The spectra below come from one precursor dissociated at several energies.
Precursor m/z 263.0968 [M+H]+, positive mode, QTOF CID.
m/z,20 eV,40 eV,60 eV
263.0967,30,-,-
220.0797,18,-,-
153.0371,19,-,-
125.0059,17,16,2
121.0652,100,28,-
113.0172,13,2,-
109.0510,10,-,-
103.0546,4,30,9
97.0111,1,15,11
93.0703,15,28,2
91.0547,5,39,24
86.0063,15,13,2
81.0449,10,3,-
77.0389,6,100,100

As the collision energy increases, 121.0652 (C8H9O+) gives way to 77.0389 (C6H5+) as the dominant ion.
{"formula": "C12H14N4OS", "smiles": "c1ccc(OCCSc2nnnn2C2CC2)cc1"}
